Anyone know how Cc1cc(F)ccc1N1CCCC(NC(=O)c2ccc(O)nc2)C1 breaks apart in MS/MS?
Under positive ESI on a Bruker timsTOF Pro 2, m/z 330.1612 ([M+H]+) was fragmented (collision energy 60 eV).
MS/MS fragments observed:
94.029 55
109.045 71
122.024 100
135.049 38
136.056 99
148.056 38
149.064 36
164.087 26
